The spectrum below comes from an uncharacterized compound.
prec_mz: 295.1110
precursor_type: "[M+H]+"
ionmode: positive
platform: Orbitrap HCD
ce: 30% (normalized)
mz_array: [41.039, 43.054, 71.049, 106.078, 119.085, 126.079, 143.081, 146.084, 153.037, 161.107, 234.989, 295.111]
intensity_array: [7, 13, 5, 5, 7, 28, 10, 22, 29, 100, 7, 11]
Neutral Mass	294.1038
Precursor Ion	C14H19N2O3S+
Formula	C14H18N2O3S
Groups	benzene ring
Smiles	Cc1ccc(S(=O)(=O)Cc2noc(C(C)C)n2)cc1C
